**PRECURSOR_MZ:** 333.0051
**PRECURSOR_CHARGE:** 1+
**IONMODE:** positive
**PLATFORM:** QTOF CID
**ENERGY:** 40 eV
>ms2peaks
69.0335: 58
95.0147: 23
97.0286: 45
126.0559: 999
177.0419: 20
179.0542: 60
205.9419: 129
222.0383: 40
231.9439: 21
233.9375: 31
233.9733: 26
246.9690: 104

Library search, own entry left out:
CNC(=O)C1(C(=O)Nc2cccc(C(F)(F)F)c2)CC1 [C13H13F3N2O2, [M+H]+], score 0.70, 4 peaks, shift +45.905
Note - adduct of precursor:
[M+H]+
What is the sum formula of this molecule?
C12H11BrF2N2O2
Peak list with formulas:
246.9690 C8H6BrF2N2+, 233.9375 C7H3BrF2NO+, 222.0383 C11H6F2NO2+, 205.9419 C6H3BrF2N+, 179.0542 C10H7F2N+, 126.0559 C6H8NO2+, 97.0286 C5H5O2+, 69.0335 C4H5O+
Structure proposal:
CNC(=O)C1(C(=O)Nc2cc(Br)c(F)cc2F)CC1
